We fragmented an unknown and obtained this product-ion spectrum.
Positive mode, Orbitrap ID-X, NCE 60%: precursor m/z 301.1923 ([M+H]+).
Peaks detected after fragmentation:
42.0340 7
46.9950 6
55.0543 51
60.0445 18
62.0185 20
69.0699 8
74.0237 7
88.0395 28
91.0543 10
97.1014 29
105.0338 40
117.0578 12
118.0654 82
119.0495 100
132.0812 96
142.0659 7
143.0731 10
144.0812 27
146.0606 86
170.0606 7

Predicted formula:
C18H24N2O2
Proposed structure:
O=C(O)C(Cc1c[nH]c2ccccc12)NCC1CCCCC1
Compound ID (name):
N-(cyclohexylmethyl)tryptophan
